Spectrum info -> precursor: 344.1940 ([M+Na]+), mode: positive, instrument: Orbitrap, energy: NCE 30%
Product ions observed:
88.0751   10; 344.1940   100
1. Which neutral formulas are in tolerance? C15H29F2N3S (-0.8 ppm), C17H27N3O3 (-1.4 ppm), C10H24FN9O2 (+3.4 ppm), C10H27N9OS (-3.6 ppm); 8 CHNOPSFCl formulas within 5 ppm
2. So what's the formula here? C17H27N3O3
3. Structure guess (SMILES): C(=O)(CCC(=O)N1CCC(Cn2nc(C)cc2C)CC1)OCC
